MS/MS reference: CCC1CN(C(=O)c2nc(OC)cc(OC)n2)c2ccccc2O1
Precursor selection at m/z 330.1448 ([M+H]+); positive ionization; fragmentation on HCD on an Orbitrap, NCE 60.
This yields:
(45.0334 63)[C2H5O+]  (68.9968 95)  (71.0601 204)  (83.0237 315)  (93.0081 163)[C4HN2O+]  (120.0443 62)[C7H6NO+]  (139.0502 907)[C6H7N2O2+]  (157.0607 1000)
